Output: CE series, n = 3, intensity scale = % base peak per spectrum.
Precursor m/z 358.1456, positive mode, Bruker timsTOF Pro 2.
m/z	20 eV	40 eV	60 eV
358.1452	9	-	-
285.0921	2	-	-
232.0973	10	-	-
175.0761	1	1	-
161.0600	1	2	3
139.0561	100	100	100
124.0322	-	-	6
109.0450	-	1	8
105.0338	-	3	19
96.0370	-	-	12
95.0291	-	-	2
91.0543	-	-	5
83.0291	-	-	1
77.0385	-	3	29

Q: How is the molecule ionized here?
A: [M+H]+
Q: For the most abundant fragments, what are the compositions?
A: 232.0973 C13H14NO3+, 139.0561 C8H8FO+, 105.0338 C7H5O+, 96.0370 C6H5F+, 77.0385 C6H5+
Q: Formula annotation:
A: C20H20FNO4
Q: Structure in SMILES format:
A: COc1ccc2c(CC(=O)N(C)Cc3ccc(OC)c(F)c3)coc2c1
Q: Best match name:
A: N-[(3-fluoro-4-methoxyphenyl)methyl]-2-(6-methoxy-1-benzofuran-3-yl)-N-methylacetamide
